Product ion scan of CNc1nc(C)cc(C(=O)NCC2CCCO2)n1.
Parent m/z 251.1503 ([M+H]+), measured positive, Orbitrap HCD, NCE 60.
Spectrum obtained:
41.0385 : 44
43.0177 : 105
54.0336 : 34
55.0540 : 76
57.0444 : 35
57.0696 : 52
67.0540 : 167
68.0492 : 81
81.0444 : 309
85.0646 : 38
95.0600 : 1000
122.0709 : 331
